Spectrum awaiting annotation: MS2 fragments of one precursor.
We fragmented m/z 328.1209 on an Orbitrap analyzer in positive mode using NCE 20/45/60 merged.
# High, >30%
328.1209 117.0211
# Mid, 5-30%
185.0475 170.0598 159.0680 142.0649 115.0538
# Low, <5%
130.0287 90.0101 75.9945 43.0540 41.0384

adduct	[M+H]+
formula	C18H18ClN3O
smiles	CCCc1nn(C)c(C(=O)Nc2cccc3ccccc23)c1Cl
